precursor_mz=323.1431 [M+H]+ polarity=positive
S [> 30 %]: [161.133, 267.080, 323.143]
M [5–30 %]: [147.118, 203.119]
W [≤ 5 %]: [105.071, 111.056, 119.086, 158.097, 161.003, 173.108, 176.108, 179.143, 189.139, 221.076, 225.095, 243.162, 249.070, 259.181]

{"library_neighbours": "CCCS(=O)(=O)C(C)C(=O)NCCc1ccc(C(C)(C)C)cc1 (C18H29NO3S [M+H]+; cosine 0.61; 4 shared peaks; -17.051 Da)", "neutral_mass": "322.1351", "formula": "C16H22N2O3S", "precursor_ion": "C16H23N2O3S+", "neutral_losses": "C4H8 (butene) to 267.080", "smiles": "Cc1conc1NS(=O)(=O)c1c(C)cc(C(C)(C)C)cc1C", "instrument": "Bruker timsTOF Pro 2", "collision_energy": "20 eV", "ccs": "180.6"}
